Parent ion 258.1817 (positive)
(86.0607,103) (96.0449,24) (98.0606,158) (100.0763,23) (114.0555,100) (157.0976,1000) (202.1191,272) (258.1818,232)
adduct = [M+H]+
candidate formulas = C12H23N3O3 (+1.9 ppm), C10H20FN7 (-7.8 ppm), C12H23F4N (-8.7 ppm)
formula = C12H23N3O3
diagnostic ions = 100.0763 = methylene-morpholinium
smiles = CNC(=O)C1CN(CC(=O)NC(C)(C)C)CCO1
instrument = Bruker timsTOF Pro 2
collision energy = stepped 20/40/60 eV
ccs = 165.2
